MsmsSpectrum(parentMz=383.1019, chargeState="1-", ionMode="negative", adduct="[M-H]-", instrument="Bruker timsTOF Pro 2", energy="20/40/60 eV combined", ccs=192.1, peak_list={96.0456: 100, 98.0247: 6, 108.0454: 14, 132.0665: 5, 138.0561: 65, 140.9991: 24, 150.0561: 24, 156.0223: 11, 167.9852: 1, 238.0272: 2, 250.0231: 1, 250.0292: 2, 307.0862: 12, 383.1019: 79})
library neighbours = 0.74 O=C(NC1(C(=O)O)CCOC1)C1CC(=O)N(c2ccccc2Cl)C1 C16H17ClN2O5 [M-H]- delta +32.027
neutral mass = 384.1088
formula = C17H21ClN2O6
fragments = 150.0561 C8H8NO2-; 138.0561 C7H8NO2-; 96.0456 C5H6NO-
groups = carboxylic acid; amide; lactam; methoxy; benzene ring; aryl chloride
smiles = COCC(C)(NC(=O)C1CC(=O)N(c2cc(Cl)ccc2OC)C1)C(=O)O
